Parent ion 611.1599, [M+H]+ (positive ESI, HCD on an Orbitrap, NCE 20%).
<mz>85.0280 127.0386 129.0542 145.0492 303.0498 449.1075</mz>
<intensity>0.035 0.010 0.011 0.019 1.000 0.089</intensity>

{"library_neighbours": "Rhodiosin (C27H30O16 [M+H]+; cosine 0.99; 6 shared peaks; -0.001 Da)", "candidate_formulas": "C27H30O16 (-1.2 ppm), C15H37Cl2FN8O8S2 (-1.7 ppm), C15H35ClF3N8O6PS2 (+4.4 ppm); 514 CHNOPSFCl formulas within 5 ppm", "formula": "C27H30O16", "fragments": "449.1075 C21H21O11+; 303.0498 C15H11O7+; 85.0280 C4H5O2+", "neutral_losses": "C6H10O5 (an anhydrohexose) to 449.1075", "class": "Phenylpropanoids and polyketides / Flavonoids", "np_class": "Shikimates and Phenylpropanoids / Flavonoids / Flavonols", "groups": "phenol; alcohol; glycoside; benzene ring", "smiles": "CC1OC(Oc2cc(O)c3c(=O)c(OC4OC(CO)C(O)C(O)C4O)c(-c4ccc(O)cc4)oc3c2O)C(O)C(O)C1O", "name": "Sinocrassoside C1", "reported_from": "Sinocrassula indica, Sedum sarmentosum"}
